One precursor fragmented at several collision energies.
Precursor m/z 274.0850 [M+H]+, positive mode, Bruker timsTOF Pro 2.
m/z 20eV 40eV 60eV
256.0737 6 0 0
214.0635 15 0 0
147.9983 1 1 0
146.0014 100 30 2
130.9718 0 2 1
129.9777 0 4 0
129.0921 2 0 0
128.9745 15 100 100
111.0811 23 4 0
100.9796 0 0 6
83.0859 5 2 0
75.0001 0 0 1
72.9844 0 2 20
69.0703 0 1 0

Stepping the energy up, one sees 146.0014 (C5H5ClNO2+) lose its lead to 128.9745 (C5H2ClO2+).
Q: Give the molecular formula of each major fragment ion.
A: 214.0635 C10H13ClNO2+, 146.0014 C5H5ClNO2+, 128.9745 C5H2ClO2+, 111.0811 C7H11O+, 72.9844 C3H2Cl+
Q: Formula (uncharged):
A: C12H16ClNO4
Q: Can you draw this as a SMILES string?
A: CCC(CC)(CC(=O)O)NC(=O)c1ccc(Cl)o1
